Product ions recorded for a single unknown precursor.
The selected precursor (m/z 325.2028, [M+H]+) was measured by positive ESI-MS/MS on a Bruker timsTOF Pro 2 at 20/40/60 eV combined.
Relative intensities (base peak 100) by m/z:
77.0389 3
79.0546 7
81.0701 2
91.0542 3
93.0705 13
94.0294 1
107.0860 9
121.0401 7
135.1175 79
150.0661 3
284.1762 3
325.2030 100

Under [M+H]+, neutral M equals 325.2028 - 1.0073 = 324.1955 Da.
Tolerance 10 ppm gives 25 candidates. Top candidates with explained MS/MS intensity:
C19H24N4O +1.6 ppm, 100%
C16H25FN4O2 -1.9 ppm, 100%
C17H29N2O2P -3.5 ppm, 98%
C18H29ClN2O -4.1 ppm, 98%
Candidate C19H24N4O preferred (+1.6 ppm, RDBE 10); candidates such as C16H25FN4O2 achieve the same coverage only with more heteroatom kinds.
Reading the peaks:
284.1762 C17H22N3O+, loss of acetonitrile (C2H3N)
135.1175 C10H15+, loss of C9H10N4O
121.0401 C6H5N2O+, loss of C13H20N2
107.0860 C8H11+, loss of C11H14N4O
93.0705 C7H9+, loss of C12H16N4O
79.0546 C6H7+, loss of C13H18N4O
Fragment-to-structure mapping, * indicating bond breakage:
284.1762 *CN(C(=O)c1cncnc1C)C12CC3CC(CC(C3)C1)C2
135.1175 *C12CC3CC(CC(C3)C1)C2
121.0401 *C(=O)c1cncnc1C
Our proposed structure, c1(C(=O)N(CCC#N)C23CC4CC(CC(C4)C2)C3)cncnc1C, matches the formula C19H24N4O.
